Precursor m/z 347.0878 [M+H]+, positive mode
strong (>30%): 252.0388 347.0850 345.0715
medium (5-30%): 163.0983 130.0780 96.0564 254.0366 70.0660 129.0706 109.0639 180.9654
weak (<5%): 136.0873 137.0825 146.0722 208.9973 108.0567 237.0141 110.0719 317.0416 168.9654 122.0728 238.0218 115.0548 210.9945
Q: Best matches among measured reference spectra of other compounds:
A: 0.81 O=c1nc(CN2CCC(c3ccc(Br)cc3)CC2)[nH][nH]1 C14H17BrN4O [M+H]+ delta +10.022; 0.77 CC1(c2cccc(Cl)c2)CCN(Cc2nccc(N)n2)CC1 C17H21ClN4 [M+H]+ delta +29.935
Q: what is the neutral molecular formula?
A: C16H19BrN4
Q: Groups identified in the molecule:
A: tertiary amine; benzene ring; piperidine; pyrimidine; aryl bromide
Q: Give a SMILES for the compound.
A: Nc1ccnc(CN2CCC(c3cccc(Br)c3)CC2)n1
Q: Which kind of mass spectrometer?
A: Bruker timsTOF Pro 2
Q: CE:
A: 40 eV
Q: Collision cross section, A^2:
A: 180.5
